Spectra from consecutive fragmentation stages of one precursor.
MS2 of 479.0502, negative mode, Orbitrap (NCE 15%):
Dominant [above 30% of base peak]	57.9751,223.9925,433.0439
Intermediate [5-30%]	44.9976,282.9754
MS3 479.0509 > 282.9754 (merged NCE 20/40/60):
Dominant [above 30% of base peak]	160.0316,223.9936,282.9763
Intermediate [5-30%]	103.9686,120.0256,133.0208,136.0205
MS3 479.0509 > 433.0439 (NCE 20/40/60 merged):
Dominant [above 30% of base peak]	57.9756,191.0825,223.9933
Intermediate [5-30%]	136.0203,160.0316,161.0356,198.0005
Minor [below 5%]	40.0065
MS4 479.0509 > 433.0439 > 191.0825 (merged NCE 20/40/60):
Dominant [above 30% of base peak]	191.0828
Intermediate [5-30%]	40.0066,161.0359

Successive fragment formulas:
C19H16FN4O6S2- -(CH2O2)-> C18H14FN4O4S2-
Adduct	[M+HCOO]-
Formula	C18H15FN4O4S2
Smiles	COc1ccc(CN(c2ncns2)S(=O)(=O)c2ccc(F)c(C#N)c2)c(OC)c1
